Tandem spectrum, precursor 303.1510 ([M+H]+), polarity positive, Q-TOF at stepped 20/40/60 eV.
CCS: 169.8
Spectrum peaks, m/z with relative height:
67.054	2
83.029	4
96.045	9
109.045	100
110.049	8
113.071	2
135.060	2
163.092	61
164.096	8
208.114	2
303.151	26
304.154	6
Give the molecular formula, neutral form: C17H19FN2O2. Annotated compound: 1-(2-fluorophenyl)-N-[(3-methyl-1,2-oxazol-5-yl)methyl]cyclopentane-1-carboxamide. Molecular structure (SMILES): Cc1cc(CNC(=O)C2(c3ccccc3F)CCCC2)on1.
